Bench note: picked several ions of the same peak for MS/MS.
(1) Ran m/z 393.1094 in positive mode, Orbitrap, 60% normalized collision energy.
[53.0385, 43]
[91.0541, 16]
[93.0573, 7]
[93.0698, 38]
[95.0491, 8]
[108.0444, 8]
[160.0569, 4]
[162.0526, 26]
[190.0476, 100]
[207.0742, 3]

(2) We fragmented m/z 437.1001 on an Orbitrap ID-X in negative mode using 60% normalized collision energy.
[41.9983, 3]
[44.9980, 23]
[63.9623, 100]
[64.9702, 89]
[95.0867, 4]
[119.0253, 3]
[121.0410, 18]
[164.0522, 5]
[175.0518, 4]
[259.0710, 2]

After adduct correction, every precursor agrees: 392.1021 from 393.1094 as [M+H]+, 392.1019 from 437.1001 as [M+HCOO]-.
Which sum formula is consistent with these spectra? C16H19F3N2O4S. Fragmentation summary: from the [M+H]+ precursor, 190.0476 C8H7F3NO+; 162.0526 C7H7F3N+; 93.0698 C7H9+; 91.0541 C7H7+; 53.0385 C4H5+. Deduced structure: O=C(NCc1ccc(OCC(F)(F)F)nc1)C1CC12CCS(=O)(=O)CC2.
